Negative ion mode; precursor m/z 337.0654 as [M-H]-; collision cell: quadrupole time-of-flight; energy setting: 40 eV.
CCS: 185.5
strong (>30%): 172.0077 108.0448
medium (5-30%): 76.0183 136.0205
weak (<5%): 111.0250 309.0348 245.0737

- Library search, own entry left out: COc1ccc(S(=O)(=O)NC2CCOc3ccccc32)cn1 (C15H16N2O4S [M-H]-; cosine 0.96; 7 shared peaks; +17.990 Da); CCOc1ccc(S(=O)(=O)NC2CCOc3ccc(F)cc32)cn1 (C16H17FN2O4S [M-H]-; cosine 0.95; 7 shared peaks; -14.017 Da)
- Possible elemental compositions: C15H15FN2O4S (-2.9 ppm), C9H20ClFN2O6S (+3.6 ppm), C15H16Cl2N4O (+7.6 ppm); 107 CHNOPSFCl formulas within 10 ppm
- What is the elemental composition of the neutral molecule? C15H15FN2O4S
- What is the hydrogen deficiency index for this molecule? 9
- Record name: N-(6-fluoro-3,4-dihydro-2H-1-benzopyran-4-yl)-6-methoxypyridine-3-sulfonamide
- What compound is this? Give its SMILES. n1cc(S(=O)(=O)NC2CCOc3ccc(F)cc32)ccc1OC
